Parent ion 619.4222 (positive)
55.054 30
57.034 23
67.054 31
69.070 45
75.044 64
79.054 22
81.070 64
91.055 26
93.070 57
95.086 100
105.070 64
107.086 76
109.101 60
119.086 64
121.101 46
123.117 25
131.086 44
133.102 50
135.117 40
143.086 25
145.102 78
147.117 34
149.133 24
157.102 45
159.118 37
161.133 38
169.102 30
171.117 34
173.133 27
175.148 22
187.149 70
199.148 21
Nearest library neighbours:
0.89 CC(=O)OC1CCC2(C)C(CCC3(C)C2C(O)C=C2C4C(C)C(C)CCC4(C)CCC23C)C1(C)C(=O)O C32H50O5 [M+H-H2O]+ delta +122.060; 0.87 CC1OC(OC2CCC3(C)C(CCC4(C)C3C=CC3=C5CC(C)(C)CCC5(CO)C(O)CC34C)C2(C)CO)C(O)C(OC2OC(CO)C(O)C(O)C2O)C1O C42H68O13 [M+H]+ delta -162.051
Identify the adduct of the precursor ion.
[M+H]+
From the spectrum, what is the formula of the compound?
C36H58O8
Interpreted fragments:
187.149 C14H19+; 145.102 C11H13+; 107.086 C8H11+; 105.070 C8H9+; 95.086 C7H11+
Interpret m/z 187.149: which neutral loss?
C22H40O8
To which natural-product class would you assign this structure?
Terpenoids > Triterpenoids
Report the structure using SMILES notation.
CC1OC(OC2CCC3(C)C(CCC4(C)C3C=CC35OCC6(CCC(C)(C)CC63)C(O)CC45C)C2(C)CO)C(O)C(O)C1O
The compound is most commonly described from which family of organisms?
Apiaceae
Which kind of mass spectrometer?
Orbitrap ID-X
CE:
NCE 60
